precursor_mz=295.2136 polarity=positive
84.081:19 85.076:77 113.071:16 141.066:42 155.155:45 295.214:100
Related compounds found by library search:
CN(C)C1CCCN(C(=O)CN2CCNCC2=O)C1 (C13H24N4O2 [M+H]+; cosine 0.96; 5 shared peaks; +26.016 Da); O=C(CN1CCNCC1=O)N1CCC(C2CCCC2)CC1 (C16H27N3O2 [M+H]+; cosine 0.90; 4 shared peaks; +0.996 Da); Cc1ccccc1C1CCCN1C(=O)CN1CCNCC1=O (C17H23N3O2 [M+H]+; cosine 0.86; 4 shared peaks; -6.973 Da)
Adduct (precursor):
[M+H]+
Monoisotopic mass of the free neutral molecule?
294.2056
Formula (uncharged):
C15H26N4O2
MS2 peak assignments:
155.155 C9H19N2+, 141.066 C6H9N2O2+, 113.071 C5H9N2O+, 85.076 C4H9N2+, 84.081 C5H10N+
Translate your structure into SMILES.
O=C1CNCCN1CC(=O)N1CCC(CN2CCCC2)C1
Instrument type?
Bruker timsTOF Pro 2
Energy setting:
stepped 20/40/60 eV
CCS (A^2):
164.3
